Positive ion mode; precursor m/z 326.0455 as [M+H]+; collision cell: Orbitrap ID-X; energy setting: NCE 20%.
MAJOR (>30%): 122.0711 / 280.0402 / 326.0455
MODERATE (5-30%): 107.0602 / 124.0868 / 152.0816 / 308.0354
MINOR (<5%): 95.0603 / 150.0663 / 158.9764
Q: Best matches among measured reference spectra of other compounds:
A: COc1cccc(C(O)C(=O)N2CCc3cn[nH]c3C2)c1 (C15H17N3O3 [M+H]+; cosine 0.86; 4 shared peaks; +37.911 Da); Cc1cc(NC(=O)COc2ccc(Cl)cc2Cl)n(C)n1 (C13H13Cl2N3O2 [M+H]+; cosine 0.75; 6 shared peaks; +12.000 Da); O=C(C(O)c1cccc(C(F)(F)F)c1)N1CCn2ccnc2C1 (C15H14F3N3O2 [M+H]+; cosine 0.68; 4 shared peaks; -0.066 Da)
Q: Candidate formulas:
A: C14H13Cl2N3O2 (-0.8 ppm), C9H9F6NO5 (-0.8 ppm), C7H10Cl2FN9O (+4.0 ppm), C14H9F2NO6 (-4.8 ppm); 47 CHNOPSFCl formulas within 5 ppm
Q: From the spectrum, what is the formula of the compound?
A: C14H13Cl2N3O2
Q: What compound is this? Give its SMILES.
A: c12[nH]ncc1CN(C(=O)C(O)c1cc(Cl)cc(Cl)c1)CC2
